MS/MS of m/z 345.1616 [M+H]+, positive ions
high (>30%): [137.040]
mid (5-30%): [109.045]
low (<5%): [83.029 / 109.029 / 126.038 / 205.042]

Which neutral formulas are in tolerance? C16H22F2N2O4 (-1.3 ppm), C19H21FN2O3 (+2.0 ppm), C12H29N2O5PS (+2.5 ppm), C9H22F2N8O2S (-3.3 ppm), C19H24ClF3 (+7.1 ppm); 64 CHNOPSFCl formulas within 10 ppm
Formula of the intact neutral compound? C19H21FN2O3
Which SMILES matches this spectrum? Cc1ccc(C(=O)NC2CCN(C(=O)c3ccc(F)c(C)c3)CC2)o1
Which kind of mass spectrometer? Bruker timsTOF Pro 2
Which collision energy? 40 eV
CCS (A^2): 185.3
